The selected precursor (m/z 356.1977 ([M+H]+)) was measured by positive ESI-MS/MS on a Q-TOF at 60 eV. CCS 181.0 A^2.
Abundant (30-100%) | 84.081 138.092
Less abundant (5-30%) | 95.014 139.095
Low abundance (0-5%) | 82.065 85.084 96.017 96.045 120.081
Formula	C20H25N3O3
Smiles	c1cccc(N(C)CC2CCCN2C(=O)CCNC(=O)c2ccoc2)c1
